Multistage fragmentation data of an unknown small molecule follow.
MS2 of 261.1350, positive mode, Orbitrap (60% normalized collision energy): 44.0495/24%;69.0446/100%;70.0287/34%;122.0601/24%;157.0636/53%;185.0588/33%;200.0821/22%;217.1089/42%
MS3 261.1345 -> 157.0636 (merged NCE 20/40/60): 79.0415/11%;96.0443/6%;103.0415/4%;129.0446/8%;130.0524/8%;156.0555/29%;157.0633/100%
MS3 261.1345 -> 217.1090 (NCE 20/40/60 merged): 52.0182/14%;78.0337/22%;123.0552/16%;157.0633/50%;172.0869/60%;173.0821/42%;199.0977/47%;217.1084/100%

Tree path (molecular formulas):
C13H17N4O2+ -(C4H10NO2)-> C9H7N3+
C13H17N4O2+ -(C2H4O)-> C11H13N4O+
Q: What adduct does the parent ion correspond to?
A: [M+H]+
Q: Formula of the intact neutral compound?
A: C13H16N4O2
Q: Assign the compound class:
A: Aniline and substituted anilines
Q: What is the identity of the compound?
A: Cardiogenol C
Q: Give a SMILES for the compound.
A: COc1ccc(Nc2nccc(NCCO)n2)cc1
